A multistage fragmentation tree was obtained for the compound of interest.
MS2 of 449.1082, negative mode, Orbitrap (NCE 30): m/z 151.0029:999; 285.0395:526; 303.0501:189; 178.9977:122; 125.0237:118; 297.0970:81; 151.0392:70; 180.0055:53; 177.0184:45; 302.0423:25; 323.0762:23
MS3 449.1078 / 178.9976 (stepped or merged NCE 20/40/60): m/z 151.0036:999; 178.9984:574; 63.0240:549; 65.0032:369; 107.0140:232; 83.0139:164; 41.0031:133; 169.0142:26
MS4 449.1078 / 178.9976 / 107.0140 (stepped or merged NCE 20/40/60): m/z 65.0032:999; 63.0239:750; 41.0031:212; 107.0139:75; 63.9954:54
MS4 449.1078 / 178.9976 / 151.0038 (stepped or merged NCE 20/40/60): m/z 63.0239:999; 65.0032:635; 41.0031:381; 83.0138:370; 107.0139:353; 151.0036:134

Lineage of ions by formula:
C21H21O11-, minus C13H18O6 gives C8H3O5-, minus C2O3 gives C6H3O2-
C21H21O11-, minus C13H18O6 gives C8H3O5-, minus CO gives C7H3O4-
Adduct	[M-H]-
Formula	C21H22O11
Class	Flavonoids / Flavonoid glycosides
Np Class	Shikimates and Phenylpropanoids; Flavonoids
Smiles	CC1OC(OC2C(=O)c3c(O)cc(O)cc3OC2c2ccc(O)c(O)c2)C(O)C(O)C1O
Reported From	Smilax glabra, Vitis vinifera, among others
